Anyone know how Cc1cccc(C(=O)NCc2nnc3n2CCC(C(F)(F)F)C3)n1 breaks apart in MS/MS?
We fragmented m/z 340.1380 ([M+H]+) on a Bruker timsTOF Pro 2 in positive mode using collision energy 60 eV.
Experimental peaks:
Major [over 30%] | 92.050
Moderate [5 to 30%] | 65.039	94.066	103.036 [C5H5F2+]	120.045 [C7H6NO+]	130.047	150.053	192.076 [C7H9F3N3+]	204.075 [C8H9F3N3+]
Minor [up to 5%] | 77.020 [C3H3F2+]	83.029 [C5H4F+]	109.046	135.080	172.068 [C7H8F2N3+]	184.068 [C8H8F2N3+]	247.080 [C9H10F3N4O+]
CCS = 177.4
